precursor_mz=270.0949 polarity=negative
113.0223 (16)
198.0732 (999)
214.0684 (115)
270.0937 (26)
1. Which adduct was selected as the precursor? [M-H]-
2. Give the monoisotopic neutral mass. 271.1020
3. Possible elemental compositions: C13H15F2NO3 (+0.7 ppm), C6H15F2N7OS (-1.9 ppm), C11H14F5NO (+9.7 ppm); 23 CHNOPSFCl formulas within 10 ppm
4. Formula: C13H15F2NO3
5. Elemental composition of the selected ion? C13H14F2NO3-
6. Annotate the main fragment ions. 214.0684 C10H10F2NO2-, 198.0732 C10H10F2NO-
7. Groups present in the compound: carboxylic acid; amide; benzene ring; aryl fluoride
8. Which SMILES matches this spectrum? CCC(=O)N(CCC(=O)O)Cc1ccc(F)c(F)c1
9. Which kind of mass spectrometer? Bruker timsTOF Pro 2
10. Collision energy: 20 eV
11. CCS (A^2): 170.2
